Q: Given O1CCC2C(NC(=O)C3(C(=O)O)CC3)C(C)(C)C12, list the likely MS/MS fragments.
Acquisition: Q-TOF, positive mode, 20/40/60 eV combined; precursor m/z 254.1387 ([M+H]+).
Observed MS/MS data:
mz: [69.0707, 77.0391, 79.0545, 81.0697, 83.0495, 91.0544, 95.0130, 95.0855, 97.0290, 97.0653, 107.0859, 112.0399, 113.0241, 122.0973, 123.0807, 125.0962, 130.0501, 218.1182, 236.1289, 254.1394]
intensity: [6, 4, 8, 4, 6, 11, 10, 12, 5, 9, 12, 4, 12, 5, 20, 100, 6, 5, 51, 73]
annotation: ["C5H9+", "C6H5+", "C6H7+", "C6H9+", "C5H7O+", "C7H7+", "C5H3O2+", "C7H11+", "C5H5O2+", "C6H9O+", "C8H11+", "C5H6NO2+", "C5H5O3+", "C8H12N+", "C8H11O+", "C8H13O+", "C5H8NO3+", "C13H16NO2+", "C13H18NO3+", "C13H20NO4+"]
